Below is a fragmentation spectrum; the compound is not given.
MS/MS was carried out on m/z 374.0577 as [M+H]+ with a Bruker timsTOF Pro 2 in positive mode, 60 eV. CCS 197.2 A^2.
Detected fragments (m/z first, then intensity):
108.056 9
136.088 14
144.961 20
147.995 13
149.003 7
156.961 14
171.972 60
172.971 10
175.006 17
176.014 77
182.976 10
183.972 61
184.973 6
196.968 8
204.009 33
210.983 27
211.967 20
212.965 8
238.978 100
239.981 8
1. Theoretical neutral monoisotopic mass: 373.0497
2. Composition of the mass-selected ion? C17H14Cl2N5O+
3. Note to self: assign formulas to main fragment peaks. 238.978 C10H5Cl2N2O+; 210.983 C9H5Cl2N2+; 175.006 C9H4ClN2+; 144.961 C6H3Cl2+; 136.088 C7H10N3+
4. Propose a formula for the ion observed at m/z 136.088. C7H10N3+
5. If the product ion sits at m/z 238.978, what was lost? C7H9N3
6. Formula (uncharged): C17H13Cl2N5O
7. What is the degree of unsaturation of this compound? 13
8. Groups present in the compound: amide; benzene ring; pyrazole; pyrimidine; aryl chloride
9. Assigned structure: O=C(Nc1cnc(C2CC2)nc1)c1cnn(-c2ccc(Cl)cc2Cl)c1
